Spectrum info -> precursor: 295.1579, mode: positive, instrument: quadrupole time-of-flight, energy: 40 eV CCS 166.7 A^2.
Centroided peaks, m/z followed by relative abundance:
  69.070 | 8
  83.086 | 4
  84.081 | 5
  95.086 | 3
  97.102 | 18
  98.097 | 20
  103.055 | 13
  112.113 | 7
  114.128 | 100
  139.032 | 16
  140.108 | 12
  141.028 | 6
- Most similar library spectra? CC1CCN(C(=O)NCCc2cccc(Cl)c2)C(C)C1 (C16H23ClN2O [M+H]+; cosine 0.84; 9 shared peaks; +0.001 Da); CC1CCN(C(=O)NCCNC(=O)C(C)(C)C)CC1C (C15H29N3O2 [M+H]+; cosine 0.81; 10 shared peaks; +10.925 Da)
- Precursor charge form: [M+H]+
- Formula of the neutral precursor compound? C16H23ClN2O
- Determine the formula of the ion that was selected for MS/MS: C16H24ClN2O+
- Output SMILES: C(=O)(NCCc1cccc(Cl)c1)N1CCC(C)C(C)C1
